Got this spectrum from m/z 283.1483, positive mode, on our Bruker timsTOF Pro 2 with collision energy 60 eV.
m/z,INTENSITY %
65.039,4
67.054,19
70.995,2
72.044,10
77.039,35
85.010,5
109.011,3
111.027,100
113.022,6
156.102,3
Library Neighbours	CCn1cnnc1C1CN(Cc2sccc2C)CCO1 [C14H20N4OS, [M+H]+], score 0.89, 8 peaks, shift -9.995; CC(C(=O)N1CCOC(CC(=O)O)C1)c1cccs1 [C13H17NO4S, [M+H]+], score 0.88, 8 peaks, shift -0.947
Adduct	[M+H]+
Candidate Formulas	C14H22N2O2S (+2.9 ppm), C13H27ClO2S (-3.6 ppm), C16H23ClO2 (+8.4 ppm); 22 CHNOPSFCl formulas within 10 ppm
Formula	C14H22N2O2S
Groups	amide, secondary amine, thiophene
Smiles	CC(NCC1CCC(C(=O)N(C)C)O1)c1cccs1
